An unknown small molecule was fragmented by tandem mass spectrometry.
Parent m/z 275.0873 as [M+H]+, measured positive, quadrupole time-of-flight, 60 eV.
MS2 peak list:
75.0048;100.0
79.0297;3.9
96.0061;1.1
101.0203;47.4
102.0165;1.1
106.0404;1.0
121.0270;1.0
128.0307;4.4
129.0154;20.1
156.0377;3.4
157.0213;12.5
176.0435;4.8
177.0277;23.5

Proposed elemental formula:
C9H9F3N6O
What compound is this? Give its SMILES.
Cc1c(C(F)(F)F)n[nH]c1C(=O)NCc1c[nH]nn1
